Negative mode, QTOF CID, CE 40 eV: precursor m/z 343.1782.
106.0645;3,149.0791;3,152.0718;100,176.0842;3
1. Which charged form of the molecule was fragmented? [M-H]-
2. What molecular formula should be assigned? C18H24N4O3
3. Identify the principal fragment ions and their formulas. 152.0718 C8H10NO2-
4. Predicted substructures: amide, imide, pyridine
5. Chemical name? N-{[2-(dimethylamino)pyridin-4-yl]methyl}-2-(1,3-dioxo-octahydro-1H-isoindol-2-yl)acetamide
6. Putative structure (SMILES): CN(C)c1cc(CNC(=O)CN2C(=O)C3CCCCC3C2=O)ccn1
